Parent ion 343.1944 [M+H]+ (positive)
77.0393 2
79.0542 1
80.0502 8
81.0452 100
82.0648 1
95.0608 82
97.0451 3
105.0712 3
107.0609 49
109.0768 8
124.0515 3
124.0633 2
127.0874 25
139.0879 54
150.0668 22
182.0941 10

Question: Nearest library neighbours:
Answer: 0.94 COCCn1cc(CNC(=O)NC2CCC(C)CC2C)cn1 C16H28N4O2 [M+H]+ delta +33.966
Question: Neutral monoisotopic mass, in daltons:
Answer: 342.1867
Question: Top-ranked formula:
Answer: C16H24F2N4O2
Question: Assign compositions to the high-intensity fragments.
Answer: 182.0941 C8H12N3O2+, 127.0874 C6H11N2O+, 107.0609 C6H7N2+, 95.0608 C5H7N2+, 81.0452 C4H5N2+
Question: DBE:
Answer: 6
Question: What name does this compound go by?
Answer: 3-{1,1-difluorospiro[2.5]octan-6-yl}-1-{[1-(2-methoxyethyl)-1H-pyrazol-4-yl]methyl}urea
Question: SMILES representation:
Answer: n1(CCOC)cc(CNC(=O)NC2CCC3(CC2)CC3(F)F)cn1
Question: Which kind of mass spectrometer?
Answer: Bruker timsTOF Pro 2
Question: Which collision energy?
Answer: 60 eV
Question: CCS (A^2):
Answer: 191.8
